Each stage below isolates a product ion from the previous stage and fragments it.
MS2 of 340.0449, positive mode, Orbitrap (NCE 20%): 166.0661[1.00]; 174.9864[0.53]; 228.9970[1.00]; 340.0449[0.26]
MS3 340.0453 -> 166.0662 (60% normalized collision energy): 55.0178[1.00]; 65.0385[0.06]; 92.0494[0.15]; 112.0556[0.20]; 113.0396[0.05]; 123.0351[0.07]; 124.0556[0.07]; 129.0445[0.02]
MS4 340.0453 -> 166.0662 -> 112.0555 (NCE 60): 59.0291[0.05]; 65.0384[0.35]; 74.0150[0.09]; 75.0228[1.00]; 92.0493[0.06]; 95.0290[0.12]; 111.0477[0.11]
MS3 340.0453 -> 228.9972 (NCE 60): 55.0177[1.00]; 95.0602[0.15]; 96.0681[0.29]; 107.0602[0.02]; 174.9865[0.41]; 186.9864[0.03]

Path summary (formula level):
C14H16BrFN3O+ -(C5H7BrN2)-> C9H9FNO+ -(C3H2O)-> C6H7FN+
C14H16BrFN3O+ -(C6H6FN)-> C8H10BrN2O+
adduct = [M+H]+
formula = C14H15BrFN3O
smiles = Cc1nn(CCC(=O)Nc2ccc(F)cc2)c(C)c1Br
name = 3-(4-bromo-3,5-dimethyl-1H-pyrazol-1-yl)-N-(4-fluorophenyl)propanamide
